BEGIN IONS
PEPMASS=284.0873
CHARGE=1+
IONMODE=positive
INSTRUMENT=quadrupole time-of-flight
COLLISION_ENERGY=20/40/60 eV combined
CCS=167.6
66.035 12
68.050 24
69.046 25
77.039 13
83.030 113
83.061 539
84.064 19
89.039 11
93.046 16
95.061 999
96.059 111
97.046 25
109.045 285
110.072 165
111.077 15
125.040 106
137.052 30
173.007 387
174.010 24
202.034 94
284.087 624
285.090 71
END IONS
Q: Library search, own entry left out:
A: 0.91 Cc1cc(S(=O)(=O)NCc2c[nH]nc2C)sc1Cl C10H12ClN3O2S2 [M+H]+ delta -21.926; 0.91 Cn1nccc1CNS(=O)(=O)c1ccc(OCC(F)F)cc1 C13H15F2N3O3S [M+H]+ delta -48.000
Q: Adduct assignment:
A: [M+H]+
Q: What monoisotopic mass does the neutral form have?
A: 283.0791
Q: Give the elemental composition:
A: C12H14FN3O2S
Q: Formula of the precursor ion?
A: C12H15FN3O2S+
Q: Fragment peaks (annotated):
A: 202.034 C8H9FNO2S+; 173.007 C7H6FO2S+; 110.072 C5H8N3+; 109.045 C7H6F+; 83.061 C4H7N2+
Q: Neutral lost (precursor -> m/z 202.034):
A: C4H6N2
Q: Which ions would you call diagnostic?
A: 109.045 = fluorobenzyl
Q: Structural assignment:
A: Cc1ccc(S(=O)(=O)NCc2cnn(C)c2)c(F)c1
